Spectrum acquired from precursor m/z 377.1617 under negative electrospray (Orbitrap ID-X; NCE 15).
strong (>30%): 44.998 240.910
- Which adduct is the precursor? [M+HCOO]-
- Empirical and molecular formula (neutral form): C20H20N4O
- Moieties: amide, benzene ring, imidazole
- Please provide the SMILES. Cc1ccc(-c2nc3n(C)c4ccccc4n3c2CCC(N)=O)cc1
